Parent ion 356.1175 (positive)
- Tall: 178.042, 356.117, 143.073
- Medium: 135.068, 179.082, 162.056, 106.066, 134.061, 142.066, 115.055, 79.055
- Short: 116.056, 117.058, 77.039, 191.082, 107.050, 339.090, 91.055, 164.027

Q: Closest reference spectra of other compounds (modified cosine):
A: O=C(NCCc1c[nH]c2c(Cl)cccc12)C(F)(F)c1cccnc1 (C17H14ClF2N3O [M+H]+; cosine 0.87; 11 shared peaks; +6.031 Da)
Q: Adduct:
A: [M+H]+
Q: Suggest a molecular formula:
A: C19H18ClN3O2
Q: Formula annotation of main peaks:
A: 179.082 C9H11N2O2+, 178.042 C10H9ClN+, 143.073 C10H9N+
Q: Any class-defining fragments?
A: 77.039 = phenyl
Q: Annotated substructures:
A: amide; benzene ring; pyridine; indole; aryl chloride
Q: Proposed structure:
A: O=C(NCCc1c[nH]c2c(Cl)cccc12)c1cc(C2CC2)[nH]c(=O)c1
Q: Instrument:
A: Bruker timsTOF Pro 2
Q: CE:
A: 20/40/60 eV combined
Q: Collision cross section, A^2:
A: 180.7
